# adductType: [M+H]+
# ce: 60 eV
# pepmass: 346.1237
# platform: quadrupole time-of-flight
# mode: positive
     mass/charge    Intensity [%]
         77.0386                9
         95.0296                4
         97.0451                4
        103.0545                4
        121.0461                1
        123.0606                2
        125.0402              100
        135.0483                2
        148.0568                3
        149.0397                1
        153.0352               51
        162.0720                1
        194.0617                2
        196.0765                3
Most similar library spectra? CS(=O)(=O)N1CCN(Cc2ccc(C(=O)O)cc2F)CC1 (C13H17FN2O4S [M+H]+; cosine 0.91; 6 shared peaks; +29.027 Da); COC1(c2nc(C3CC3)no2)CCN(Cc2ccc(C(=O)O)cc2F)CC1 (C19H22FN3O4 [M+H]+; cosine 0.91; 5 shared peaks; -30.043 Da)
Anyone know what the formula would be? C14H20FN3O4S
Determine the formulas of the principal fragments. 153.0352 C8H6FO2+; 125.0402 C7H6FO+; 97.0451 C6H6F+; 95.0296 C6H4F+; 77.0386 C6H5+
Which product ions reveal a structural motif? 77.0386 = phenyl
Connectivity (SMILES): CN(C)S(=O)(=O)N1CCN(Cc2ccc(C(=O)O)cc2F)CC1
Library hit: 4-{[4-(dimethylsulfamoyl)piperazin-1-yl]methyl}-3-fluorobenzoic acid
